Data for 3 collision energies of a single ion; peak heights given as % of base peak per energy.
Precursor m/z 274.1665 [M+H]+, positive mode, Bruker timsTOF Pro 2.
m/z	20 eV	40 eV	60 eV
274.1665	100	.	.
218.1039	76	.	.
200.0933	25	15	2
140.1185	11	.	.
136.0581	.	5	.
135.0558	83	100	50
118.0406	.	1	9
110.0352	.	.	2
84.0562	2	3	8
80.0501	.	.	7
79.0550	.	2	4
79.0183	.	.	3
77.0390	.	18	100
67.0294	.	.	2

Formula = C14H19N5O
Smiles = CC(C)Cn1nccc1NC(=O)c1cc(C2CC2)[nH]n1
Name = 5-cyclopropyl-N-[1-(2-methylpropyl)-1H-pyrazol-5-yl]-1H-pyrazole-3-carboxamide
